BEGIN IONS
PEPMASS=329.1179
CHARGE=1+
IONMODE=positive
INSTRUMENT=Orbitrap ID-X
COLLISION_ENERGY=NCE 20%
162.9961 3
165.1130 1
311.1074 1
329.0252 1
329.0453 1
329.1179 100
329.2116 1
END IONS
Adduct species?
[M+H]+
Which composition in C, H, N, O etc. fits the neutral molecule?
C15H16N6OS
Any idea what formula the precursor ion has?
C15H17N6OS+
Annotation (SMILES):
N1(c2nccn2C)CCN(C(=O)c2ccc3nsnc3c2)CC1
